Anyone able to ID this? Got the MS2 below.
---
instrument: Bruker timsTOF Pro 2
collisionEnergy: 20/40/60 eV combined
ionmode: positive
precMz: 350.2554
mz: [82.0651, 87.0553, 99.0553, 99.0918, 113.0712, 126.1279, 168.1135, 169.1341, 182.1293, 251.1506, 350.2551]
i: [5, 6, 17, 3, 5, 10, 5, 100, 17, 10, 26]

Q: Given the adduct [M+H]+, what is the neutral mass? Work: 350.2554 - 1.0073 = 349.2481 Da.
11 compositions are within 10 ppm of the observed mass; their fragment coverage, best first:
C18H31N5O2 +1.0 ppm, 100%
C16H30F3N5 +8.0 ppm, 100%
C13H29F2N9 -9.4 ppm, 94%
C13H32ClN9 +3.4 ppm, 88%
C16H36N3O3P -3.7 ppm, 88%
On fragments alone C18H31N5O2 and C16H30F3N5 are a draw. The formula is C18H31N5O2 (+1.0 ppm, RDBE 6).
Major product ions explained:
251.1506 C12H19N4O2+, loss of C6H13N
182.1293 C9H16N3O+, loss of C9H16N2O
169.1341 C9H17N2O+, loss of C9H15N3O
126.1279 C8H16N+, loss of C10H16N4O2
113.0712 C5H9N2O+, loss of C13H23N3O
99.0553 C4H7N2O+, loss of C14H25N3O
87.0553 C3H7N2O+, loss of C15H25N3O
Annotation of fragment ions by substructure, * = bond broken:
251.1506 *CCNC(=O)N1CCN(Cc2cc(C)on2)CC1
182.1293 *N1CCN(Cc2cc(C)on2)CC1
169.1341 *C(=O)NCCN1CCCC(C)C1
126.1279 *CCN1CCCC(C)C1
Note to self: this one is Cc1cc(CN2CCN(C(=O)NCCN3CCCC(C)C3)CC2)no1, C18H31N5O2.
Stereochemistry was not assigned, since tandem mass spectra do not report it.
